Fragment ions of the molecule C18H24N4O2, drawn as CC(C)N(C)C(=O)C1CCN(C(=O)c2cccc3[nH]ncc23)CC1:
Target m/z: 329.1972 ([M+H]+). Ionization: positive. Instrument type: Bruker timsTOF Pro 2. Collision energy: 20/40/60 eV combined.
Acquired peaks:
74.0961 | 5,
90.0339 | 19,
117.0450 | 56,
145.0402 | 100,
185.1658 | 2,
228.1138 | 6,
256.1087 | 11,
329.1982 | 49
Ion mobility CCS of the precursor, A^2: 180.7
